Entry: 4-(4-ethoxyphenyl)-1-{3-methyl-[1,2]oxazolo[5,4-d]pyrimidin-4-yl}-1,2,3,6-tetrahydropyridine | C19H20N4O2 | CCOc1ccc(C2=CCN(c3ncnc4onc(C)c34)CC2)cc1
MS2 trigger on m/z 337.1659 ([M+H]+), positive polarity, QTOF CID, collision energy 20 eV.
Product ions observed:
MZ	Intensity
163.0626	100
175.1127	2
187.1126	8
306.1246	8
337.1666	32
